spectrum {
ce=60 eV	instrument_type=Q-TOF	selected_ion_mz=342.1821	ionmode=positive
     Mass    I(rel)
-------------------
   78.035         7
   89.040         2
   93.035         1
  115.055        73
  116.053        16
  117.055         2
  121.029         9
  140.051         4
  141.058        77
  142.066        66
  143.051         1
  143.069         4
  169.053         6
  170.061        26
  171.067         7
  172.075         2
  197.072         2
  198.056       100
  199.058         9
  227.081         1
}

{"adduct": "[M+H]+", "fragments": "198.056 C12H8NO2+; 170.061 C11H8NO+; 142.066 C10H8N+; 141.058 C10H7N+; 121.029 C7H5O2+", "formula": "C19H23N3O3", "groups": "amide; benzene ring; pyridine", "smiles": "CCC(C)NC(=O)CCNC(=O)c1ccc(Oc2cccnc2)cc1"}
